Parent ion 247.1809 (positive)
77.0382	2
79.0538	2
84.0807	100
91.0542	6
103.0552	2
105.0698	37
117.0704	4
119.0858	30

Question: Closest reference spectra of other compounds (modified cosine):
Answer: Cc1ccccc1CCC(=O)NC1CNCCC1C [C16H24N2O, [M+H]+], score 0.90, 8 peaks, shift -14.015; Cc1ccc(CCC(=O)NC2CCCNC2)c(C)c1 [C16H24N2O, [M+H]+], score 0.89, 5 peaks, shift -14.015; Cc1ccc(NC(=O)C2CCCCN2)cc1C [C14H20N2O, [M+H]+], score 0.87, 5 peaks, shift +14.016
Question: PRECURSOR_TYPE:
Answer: [M+H]+
Question: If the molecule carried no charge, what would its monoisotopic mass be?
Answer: 246.1732
Question: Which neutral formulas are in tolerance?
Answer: C15H22N2O (+1.7 ppm), C12H23FN2O2 (-3.0 ppm), C13H27O2P (-5.1 ppm), C14H27ClO (-5.8 ppm), C8H19FN8 (+7.9 ppm)
Question: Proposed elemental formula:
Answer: C15H22N2O
Question: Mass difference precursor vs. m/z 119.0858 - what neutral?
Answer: C6H12N2O
Question: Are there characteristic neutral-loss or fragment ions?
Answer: 91.0542 = benzyl/tropylium, 84.0807 = tetrahydropyridinium (piperidine type), 77.0382 = phenyl
Question: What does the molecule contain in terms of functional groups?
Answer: amide; primary amine; benzene ring; piperidine
Question: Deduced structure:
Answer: C1CCC(N)CN1C(=O)CCc1ccccc1C
Question: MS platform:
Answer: Bruker timsTOF Pro 2
Question: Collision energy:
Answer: 40 eV
Question: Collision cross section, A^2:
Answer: 154.5
